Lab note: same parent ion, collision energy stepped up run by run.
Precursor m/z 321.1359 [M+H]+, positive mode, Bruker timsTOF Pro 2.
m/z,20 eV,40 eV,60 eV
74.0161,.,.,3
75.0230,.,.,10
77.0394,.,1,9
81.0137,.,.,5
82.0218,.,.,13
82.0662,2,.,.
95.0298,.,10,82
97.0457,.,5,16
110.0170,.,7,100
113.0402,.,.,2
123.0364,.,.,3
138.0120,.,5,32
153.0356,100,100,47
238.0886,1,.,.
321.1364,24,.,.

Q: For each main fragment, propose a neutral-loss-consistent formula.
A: 153.0356 C8H6FO2+, 97.0457 C6H6F+, 95.0298 C6H4F+, 82.0218 C5H3F+, 75.0230 C6H3+
Q: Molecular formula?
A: C15H17FN4O3
Q: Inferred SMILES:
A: COc1ccc(F)cc1C(=O)N1CCC(O)(Cn2ccnn2)C1
Q: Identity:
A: 1-(5-fluoro-2-methoxybenzoyl)-3-[(1H-1,2,3-triazol-1-yl)methyl]pyrrolidin-3-ol
